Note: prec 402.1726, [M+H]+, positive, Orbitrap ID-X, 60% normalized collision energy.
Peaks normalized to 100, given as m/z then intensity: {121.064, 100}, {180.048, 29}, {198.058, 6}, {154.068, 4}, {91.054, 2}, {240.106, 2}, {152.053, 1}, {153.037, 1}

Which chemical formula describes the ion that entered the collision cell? C22H28NO4S+. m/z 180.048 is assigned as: C9H10NOS+. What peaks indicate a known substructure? 121.064 = methoxybenzyl. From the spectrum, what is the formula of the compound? C22H27NO4S. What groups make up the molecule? ester, amide, methoxy, benzene ring, thiophene. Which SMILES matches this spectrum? CCCOC(=O)c1c(NC(=O)CCc2ccc(OC)cc2)sc2c1CCCC2.
